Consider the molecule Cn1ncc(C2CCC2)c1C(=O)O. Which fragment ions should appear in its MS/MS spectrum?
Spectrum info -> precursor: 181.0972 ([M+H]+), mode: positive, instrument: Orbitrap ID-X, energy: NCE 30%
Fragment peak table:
<peaks>
181.0972: 60
153.0658: 100
139.0503: 3
127.0502: 5
109.0760: 27
68.0494: 3
55.0542: 79
</peaks>
